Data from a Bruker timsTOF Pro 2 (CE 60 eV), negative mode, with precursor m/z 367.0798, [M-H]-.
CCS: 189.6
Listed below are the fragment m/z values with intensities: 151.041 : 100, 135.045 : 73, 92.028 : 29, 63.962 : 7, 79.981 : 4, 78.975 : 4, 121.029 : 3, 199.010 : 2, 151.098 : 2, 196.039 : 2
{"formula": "C16H20N2O4S2", "rdbe": "8", "groups": "ester; methoxy; tertiary amine; sulfonamide; benzene ring; thiophene", "smiles": "c1cc(C(=O)OC)ccc1S(=O)(=O)NCC(c1cccs1)N(C)C"}
